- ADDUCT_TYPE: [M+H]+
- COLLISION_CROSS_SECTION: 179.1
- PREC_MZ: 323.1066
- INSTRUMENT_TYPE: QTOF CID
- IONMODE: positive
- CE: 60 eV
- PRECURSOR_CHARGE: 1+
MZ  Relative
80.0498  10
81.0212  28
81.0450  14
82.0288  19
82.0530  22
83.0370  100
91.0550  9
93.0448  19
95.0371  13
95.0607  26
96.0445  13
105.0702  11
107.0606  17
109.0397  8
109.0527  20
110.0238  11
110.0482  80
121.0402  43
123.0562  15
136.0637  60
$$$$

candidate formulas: C15H18N2O4S (+1.8 ppm), C10H16ClF5N4 (+3.0 ppm), C15H19ClN4S (-8.0 ppm); 68 CHNOPSFCl formulas within 10 ppm
formula: C15H18N2O4S
groups: alcohol, sulfonamide, benzene ring, pyridine
smiles: c1(C)ccc(S(=O)(=O)Nc2ccc(=O)n(CCO)c2)cc1C
